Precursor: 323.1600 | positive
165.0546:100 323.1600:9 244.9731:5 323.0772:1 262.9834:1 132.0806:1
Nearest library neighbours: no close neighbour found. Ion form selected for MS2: [M+H]+. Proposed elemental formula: C16H22N2O5. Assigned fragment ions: 165.0546 C9H9O3+. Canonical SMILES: COc1cccc(C(=O)N2CCN(C(C)C(=O)O)CC2)c1OC. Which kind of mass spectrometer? Orbitrap ID-X. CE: NCE 20%.
